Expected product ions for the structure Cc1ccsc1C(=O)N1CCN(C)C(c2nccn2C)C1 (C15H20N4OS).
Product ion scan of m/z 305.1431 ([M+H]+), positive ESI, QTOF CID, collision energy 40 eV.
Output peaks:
BIG PEAKS: 125.0062 [C6H5OS+]
MID-SIZE PEAKS: 83.0605 [C4H7N2+] 97.0765 [C5H9N2+] 98.0844 [C5H10N2+] 223.0907 [C11H15N2OS+]
CCS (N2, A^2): 166.9
